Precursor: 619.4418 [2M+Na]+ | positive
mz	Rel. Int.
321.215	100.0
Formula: C16H30N2O3
Fragments: 321.215 C16H30N2NaO3+
Instrument: Bruker timsTOF Pro 2
Collision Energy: stepped 20/40/60 eV
Ccs: 249.8
